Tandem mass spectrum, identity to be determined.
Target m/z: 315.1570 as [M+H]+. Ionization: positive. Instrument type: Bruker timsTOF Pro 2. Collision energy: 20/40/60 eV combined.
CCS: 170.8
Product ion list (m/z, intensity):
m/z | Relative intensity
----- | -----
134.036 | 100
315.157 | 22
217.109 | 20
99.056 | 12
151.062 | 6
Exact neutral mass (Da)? 314.1491
Top-ranked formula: C15H18N6O2
What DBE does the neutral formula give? 10
Elucidated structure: Cn1cc(OC2CCCC2NC(=O)c2cnn(C)c2C#N)cn1
